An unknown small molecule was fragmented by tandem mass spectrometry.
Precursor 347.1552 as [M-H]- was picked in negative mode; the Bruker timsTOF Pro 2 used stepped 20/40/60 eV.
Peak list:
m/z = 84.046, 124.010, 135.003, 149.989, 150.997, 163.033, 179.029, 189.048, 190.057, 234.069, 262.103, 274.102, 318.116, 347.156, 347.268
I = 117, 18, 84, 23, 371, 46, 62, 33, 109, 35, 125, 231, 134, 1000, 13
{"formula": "C17H24N4O2S", "smiles": "CCSc1ccc(NC(=O)N2CCCC(N3CCCC3=O)C2)cn1"}
